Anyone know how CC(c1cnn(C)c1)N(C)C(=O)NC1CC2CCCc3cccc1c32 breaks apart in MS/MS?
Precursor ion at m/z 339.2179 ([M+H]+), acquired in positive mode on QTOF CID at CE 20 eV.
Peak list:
Large (>30%):
109.0767 157.1012 231.1502
Medium (5-30%):
75.0560 257.1662 339.2202
Collision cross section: 268.7
